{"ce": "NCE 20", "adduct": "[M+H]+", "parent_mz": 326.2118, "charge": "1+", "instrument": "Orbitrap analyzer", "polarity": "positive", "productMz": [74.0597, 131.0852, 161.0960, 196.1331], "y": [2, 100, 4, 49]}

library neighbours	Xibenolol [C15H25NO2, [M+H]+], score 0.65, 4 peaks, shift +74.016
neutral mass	325.2042
candidate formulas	C21H27NO2 (+1.1 ppm), C15H33Cl2N3 (-1.9 ppm), C11H25F2N7O2 (+2.3 ppm), C16H28ClN5 (+3.7 ppm); 11 CHNOPSFCl formulas within 5 ppm
formula	C21H27NO2
groups	alcohol, secondary amine, benzene ring
smiles	CCc1ccccc1OCC(O)CNC1CCCc2ccccc21
